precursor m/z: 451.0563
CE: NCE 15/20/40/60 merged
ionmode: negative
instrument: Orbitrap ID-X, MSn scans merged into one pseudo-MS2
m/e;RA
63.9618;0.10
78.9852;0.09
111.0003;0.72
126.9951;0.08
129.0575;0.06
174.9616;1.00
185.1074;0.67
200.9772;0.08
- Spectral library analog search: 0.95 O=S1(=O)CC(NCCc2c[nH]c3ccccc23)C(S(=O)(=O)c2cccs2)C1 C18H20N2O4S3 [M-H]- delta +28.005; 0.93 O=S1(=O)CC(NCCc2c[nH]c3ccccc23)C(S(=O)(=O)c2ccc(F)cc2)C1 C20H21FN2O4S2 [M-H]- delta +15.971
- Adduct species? [M-H]-
- Formulas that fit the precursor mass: C20H21ClN2O4S2 (+1.0 ppm), C15H21ClF4N2O3S2 (+3.9 ppm), C20H15F3N2O5S (-4.0 ppm); 207 CHNOPSFCl formulas within 5 ppm
- Chemical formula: C20H21ClN2O4S2
- Calculated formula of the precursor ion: C20H20ClN2O4S2-
- Product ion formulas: 111.0003 C6H4Cl-; 63.9618 O2S-
- Assigned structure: O=S1(=O)CC(NCCc2c[nH]c3ccccc23)C(S(=O)(=O)c2ccc(Cl)cc2)C1
